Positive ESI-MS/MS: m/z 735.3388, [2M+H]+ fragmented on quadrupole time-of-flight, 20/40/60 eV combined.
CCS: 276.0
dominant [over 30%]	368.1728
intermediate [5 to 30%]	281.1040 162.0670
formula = C19H21N5O3
fragments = 368.1728 C19H22N5O3+, 281.1040 C15H13N4O2+, 162.0670 C8H8N3O+
groups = amide, benzene ring, morpholine, pyrimidine
smiles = Nc1nc(C2CC2)ncc1C(=O)Nc1cccc(C(=O)N2CCOCC2)c1
